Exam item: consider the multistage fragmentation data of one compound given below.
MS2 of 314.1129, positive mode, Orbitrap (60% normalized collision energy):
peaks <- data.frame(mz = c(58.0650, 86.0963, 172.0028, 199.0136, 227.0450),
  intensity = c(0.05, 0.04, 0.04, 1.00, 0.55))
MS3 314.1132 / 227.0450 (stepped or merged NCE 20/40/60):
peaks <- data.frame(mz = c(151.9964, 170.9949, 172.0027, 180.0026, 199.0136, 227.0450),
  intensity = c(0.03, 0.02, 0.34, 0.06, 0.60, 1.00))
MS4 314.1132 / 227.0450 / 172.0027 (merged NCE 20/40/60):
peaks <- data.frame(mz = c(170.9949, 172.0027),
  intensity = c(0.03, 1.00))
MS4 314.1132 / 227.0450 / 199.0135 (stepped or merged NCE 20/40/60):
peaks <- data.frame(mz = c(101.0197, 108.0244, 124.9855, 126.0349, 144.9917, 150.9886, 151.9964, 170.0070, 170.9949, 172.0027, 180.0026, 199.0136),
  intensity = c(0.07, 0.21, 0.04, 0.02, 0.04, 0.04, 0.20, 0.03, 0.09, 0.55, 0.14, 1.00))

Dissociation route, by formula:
C14H18F2N3OS+, minus C4H9NO gives C10H9F2N2S+, minus C3H5N gives C7H4F2NS+
C14H18F2N3OS+, minus C4H9NO gives C10H9F2N2S+, minus C2H4 gives C8H5F2N2S+
{"adduct": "[M+H]+", "formula": "C14H17F2N3OS", "smiles": "Fc1cc(F)cc2sc(N(CCCN(C)C)C(C)=O)nc12"}
